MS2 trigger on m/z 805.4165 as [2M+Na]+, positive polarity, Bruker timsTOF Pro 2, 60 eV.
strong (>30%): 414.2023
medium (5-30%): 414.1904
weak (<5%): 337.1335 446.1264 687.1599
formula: C21H25N7O
